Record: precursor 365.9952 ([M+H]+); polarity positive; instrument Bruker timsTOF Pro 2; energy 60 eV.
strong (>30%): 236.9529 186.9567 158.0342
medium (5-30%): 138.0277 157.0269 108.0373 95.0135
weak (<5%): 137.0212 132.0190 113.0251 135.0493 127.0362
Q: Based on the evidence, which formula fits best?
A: C13H11BrF3NO3
Q: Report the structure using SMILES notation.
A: C(NC(=O)C1(C(=O)O)CC1)c1ccc(Br)cc1C(F)(F)F
